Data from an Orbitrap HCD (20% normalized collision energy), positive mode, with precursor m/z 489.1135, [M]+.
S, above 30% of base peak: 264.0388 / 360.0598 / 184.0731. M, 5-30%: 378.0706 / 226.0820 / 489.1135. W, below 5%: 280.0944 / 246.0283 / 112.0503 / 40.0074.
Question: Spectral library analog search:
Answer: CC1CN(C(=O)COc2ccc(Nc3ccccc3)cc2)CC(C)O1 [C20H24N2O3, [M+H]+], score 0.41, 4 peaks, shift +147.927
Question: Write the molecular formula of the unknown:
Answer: C14H27N4O11P2+
Question: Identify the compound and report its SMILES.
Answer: C[N+](C)(C)CCOP(=O)(O)OP(=O)(O)OCC1OC(n2ccc(N)nc2=O)C(O)C1O
Question: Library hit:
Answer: CDP-choline
